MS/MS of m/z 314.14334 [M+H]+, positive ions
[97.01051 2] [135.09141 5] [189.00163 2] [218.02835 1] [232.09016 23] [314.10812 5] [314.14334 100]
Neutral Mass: 313.1361
Candidate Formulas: C16H19N5S (-0.2 ppm), C8H23N7O2S2 (+1.9 ppm), C12H22ClF2N3O2 (-2.5 ppm), C13H17F2N5O2 (+3.3 ppm), C13H20FN5OS (-3.8 ppm); 17 CHNOPSFCl formulas within 5 ppm
Formula: C16H19N5S
Smiles: c12ncnc(N3CC(Cn4cc(C)cn4)C3)c1cc(CC)s2
Instrument: Orbitrap ID-X
Collision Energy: NCE 20
